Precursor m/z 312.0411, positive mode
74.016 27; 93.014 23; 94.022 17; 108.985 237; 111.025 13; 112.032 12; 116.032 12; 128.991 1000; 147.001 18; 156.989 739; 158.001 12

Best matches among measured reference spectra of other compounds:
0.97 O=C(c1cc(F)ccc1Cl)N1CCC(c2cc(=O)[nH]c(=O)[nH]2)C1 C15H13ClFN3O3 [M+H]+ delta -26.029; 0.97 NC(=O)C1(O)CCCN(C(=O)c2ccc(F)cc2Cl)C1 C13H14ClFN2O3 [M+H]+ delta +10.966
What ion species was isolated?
[M+H]+
Formula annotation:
C12H10ClF4NO2
Annotate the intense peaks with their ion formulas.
108.985 C6H2Cl+
Moieties:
amide; alcohol; benzene ring; pyrrolidine; trifluoromethyl; aryl fluoride; aryl chloride
Can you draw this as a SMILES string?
c1(F)ccc(C(=O)N2CCC(O)(C(F)(F)F)C2)c(Cl)c1
Which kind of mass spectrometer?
Bruker timsTOF Pro 2
Collision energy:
60 eV
CCS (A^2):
158.2
